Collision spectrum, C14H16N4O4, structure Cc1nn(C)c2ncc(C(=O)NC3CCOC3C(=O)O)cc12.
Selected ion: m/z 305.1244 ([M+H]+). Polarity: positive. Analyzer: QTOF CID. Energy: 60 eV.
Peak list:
peak_mz = [78.034, 80.051, 92.050, 105.045, 107.061, 119.060, 132.056, 133.064, 146.072, 147.079, 173.083, 174.066, 175.098, 176.082, 203.093, 215.094];
y = [9, 4, 5, 12, 5, 17, 5, 4, 80, 100, 7, 28, 5, 14, 12, 6];
annotation = ["C5H4N+", "C5H6N+", "", "", "", "", "C7H6N3+", "", "C8H8N3+", "", "C9H9N4+", "C9H8N3O+", "C9H11N4+", "C9H10N3O+", "C10H11N4O+", "C11H11N4O+"]
Ion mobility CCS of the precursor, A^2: 172.4
